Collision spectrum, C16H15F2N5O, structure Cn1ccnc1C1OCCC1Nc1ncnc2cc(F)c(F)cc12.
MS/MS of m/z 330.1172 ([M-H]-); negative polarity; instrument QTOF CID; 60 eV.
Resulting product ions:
[81.046] 308
[113.015] 448
[133.022] 79
[153.027] 999
[160.076] 78
[178.019] 97
[179.043] 158
[180.039] 160
Ion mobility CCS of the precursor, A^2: 185.2
